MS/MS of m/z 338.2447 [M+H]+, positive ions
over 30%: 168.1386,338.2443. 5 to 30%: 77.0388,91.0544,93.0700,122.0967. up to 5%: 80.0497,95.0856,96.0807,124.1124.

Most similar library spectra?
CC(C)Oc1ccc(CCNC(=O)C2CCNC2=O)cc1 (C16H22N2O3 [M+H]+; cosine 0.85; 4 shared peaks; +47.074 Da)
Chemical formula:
C18H31N3O3
Key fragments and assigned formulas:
168.1386 C10H18NO+, 124.1124 C8H14N+, 122.0967 C8H12N+, 93.0700 C7H9+, 91.0544 C7H7+, 77.0388 C6H5+
Structure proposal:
CCOC1CC2(CCN(CC(=O)N3CCCC(NC(C)=O)C3)C2)C1
MS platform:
Bruker timsTOF Pro 2
Which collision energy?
20/40/60 eV combined
Collision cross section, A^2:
185.0
